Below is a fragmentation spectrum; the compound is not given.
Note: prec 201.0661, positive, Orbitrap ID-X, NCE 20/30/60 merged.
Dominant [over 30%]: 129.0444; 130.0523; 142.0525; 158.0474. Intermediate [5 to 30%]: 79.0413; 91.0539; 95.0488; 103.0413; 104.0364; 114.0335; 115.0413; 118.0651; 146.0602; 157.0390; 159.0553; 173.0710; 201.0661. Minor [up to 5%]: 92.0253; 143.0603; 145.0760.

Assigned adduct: [M+H-H2O]+. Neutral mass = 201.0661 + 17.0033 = 218.0694 Da.
Formula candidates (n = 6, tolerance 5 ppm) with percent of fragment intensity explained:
C11H10N2O3 +1.1 ppm, 100%
C8H14ClF3O +3.9 ppm, 0%
C8H11FN2O4 -4.1 ppm, 21%
C7H14F3O2P +4.8 ppm, 1%
The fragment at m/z 158.0474 argues against C8H11FN2O4, since only C11H10N2O3 gives a fit, namely C9H6N2O+.
Most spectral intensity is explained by C11H10N2O3; it sits at +1.1 ppm with RDBE 8.
Fragment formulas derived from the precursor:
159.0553 C9H7N2O+, loss of C2H2O
158.0474 C9H6N2O+, loss of C2H3O
142.0525 C9H6N2+, loss of C2H3O2
130.0523 C8H6N2+, loss of C3H3O2
129.0444 C8H5N2+, loss of C3H4O2
95.0488 C6H7O+, loss of C5H2N2O
91.0539 C7H7+, loss of C4H2N2O2
Fragment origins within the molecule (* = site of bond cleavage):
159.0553 *Oc1ccc(-n2ccc(*)n2)cc1
158.0474 *Oc1ccc(-n2ccc(*)n2)cc1
142.0525 *c1ccc(-n2ccc(*)n2)cc1
95.0488 *Oc1ccc(*)cc1
Matched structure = 1-(4-methoxyphenyl)-1H-pyrazole-3-carboxylic acid, C11H10N2O3, O(C)c1ccc(-n2ccc(C(=O)O)n2)cc1
